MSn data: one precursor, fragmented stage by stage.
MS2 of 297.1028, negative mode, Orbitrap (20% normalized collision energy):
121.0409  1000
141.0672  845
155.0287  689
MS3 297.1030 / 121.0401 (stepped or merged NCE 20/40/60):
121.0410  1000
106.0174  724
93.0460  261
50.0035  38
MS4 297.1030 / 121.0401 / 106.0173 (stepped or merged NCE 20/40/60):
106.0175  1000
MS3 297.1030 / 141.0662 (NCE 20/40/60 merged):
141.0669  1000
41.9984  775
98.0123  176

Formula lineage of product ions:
C12H17N4O3S-, minus C6H12N2O2S gives C6H5N2O-, minus CH3 gives C5H2N2O-
C12H17N4O3S-, minus C6H8N2OS gives C6H9N2O2-
Precursor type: [M-H]-. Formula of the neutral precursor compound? C12H18N4O3S. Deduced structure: CNC(=O)c1ccsc1NC(=O)NC(C(N)=O)C(C)C.
